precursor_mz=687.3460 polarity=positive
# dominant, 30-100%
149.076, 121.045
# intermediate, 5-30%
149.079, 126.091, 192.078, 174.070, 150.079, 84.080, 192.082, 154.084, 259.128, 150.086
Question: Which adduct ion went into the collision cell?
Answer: [2M+H]+
Question: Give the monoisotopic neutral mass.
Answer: 343.1696
Question: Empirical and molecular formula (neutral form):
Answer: C19H22FN3O2
Question: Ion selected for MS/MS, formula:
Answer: C38H45F2N6O4+
Question: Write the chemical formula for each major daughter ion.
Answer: 149.076 C10H10F+, 126.091 C7H12NO+, 121.045 C8H6F+, 84.080 C5H10N+
Question: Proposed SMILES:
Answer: CC(=O)N1CCCC(c2nc(C3(c4ccc(F)cc4)CCC3)no2)C1
Question: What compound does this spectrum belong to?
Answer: 1-(3-{3-[1-(4-fluorophenyl)cyclobutyl]-1,2,4-oxadiazol-5-yl}piperidin-1-yl)ethan-1-one
Question: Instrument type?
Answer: Bruker timsTOF Pro 2
Question: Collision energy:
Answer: 60 eV
